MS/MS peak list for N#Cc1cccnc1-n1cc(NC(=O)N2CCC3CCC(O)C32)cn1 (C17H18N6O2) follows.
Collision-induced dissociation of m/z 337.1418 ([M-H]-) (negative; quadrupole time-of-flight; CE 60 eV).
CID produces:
183.032 80 C9H3N4O-
167.036 19 C9H3N4-
156.045 100
156.020 33
155.037 44 C8H3N4-
128.029 11
124.076 16 C7H10NO-
101.015 28 C6HN2-
